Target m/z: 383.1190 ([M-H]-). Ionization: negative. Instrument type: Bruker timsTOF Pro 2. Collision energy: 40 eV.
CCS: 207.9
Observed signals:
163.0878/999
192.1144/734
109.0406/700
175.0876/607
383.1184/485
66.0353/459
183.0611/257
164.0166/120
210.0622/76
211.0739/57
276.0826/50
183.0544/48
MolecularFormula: C19H20N4O3S
Report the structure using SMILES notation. Cc1ccc(-c2nc(C(=O)N3CCC(NC(=O)c4ccc[nH]4)CC3)cs2)o1
